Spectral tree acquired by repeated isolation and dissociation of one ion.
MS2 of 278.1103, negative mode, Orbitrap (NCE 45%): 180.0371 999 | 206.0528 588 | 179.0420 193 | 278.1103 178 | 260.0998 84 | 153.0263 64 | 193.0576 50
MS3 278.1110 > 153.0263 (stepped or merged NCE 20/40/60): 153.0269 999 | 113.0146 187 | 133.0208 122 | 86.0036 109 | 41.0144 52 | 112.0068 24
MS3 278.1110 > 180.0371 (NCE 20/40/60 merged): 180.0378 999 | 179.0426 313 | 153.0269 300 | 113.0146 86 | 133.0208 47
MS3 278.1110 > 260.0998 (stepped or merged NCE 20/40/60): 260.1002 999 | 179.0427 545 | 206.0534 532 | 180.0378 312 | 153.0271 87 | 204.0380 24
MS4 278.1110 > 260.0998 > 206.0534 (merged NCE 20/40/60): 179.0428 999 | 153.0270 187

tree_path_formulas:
C14H14F2N3O- -(C6H10O)-> C8H4F2N3-
C14H14F2N3O- -(H2O)-> C14H12F2N3- -(C4H6)-> C10H6F2N3-
{"adduct": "[M-H]-", "formula": "C14H15F2N3O", "smiles": "OC1CCC(Nc2cnc3cc(F)c(F)cc3n2)CC1"}
